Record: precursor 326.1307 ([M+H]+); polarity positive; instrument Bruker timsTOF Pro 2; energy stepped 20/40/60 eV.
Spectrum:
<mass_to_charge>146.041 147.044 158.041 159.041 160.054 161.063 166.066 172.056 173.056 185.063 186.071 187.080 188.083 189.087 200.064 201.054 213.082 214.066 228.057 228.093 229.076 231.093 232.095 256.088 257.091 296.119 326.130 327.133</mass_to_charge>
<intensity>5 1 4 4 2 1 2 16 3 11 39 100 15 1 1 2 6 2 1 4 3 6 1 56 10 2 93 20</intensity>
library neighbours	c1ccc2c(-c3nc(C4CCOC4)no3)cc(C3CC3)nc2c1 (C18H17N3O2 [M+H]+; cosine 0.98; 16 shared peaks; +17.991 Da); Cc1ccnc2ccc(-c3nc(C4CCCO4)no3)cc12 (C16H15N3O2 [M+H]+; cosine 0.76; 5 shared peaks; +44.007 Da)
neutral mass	325.1227
formula	C18H16FN3O2
smiles	Fc1ccc2nc(C3CC3)cc(-c3nc(C4CCOC4)no3)c2c1
